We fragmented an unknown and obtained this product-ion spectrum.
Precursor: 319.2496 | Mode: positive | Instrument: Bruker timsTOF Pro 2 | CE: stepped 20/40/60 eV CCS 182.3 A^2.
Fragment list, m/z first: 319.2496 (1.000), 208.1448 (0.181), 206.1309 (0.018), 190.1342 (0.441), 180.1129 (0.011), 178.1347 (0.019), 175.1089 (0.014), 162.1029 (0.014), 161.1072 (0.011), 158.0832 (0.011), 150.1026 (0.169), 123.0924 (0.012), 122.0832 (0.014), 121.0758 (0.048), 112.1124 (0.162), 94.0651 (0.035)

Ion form [M+H]+; neutral M computed as 319.2496 - 1.0073 = 318.2423.
10 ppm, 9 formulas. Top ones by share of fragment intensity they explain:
C18H30N4O +1.1 ppm, 95%
C15H31FN4O2 -2.5 ppm, 16%
C11H27FN10 +6.0 ppm, 21%
Note: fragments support C18H30N4O best. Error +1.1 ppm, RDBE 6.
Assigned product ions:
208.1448 C11H18N3O+, loss of C7H13N
190.1342 C11H16N3+, loss of C7H15NO
150.1026 C8H12N3+, loss of C10H19NO
121.0758 C7H9N2+, loss of C11H22N2O
112.1124 C7H14N+, loss of C11H17N3O
94.0651 C6H8N+, loss of C12H23N3O
Possible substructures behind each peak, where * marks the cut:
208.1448 *OC1CCN(c2cc(C)nc(CC)n2)C1
190.1342 *C1CCN(c2cc(C)nc(CC)n2)C1
121.0758 *c1cc(C)nc(CC)n1
112.1124 *CCN1CCCCC1
The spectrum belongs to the C18H30N4O compound CCc1nc(C)cc(N2CCC(OCCN3CCCCC3)C2)n1.
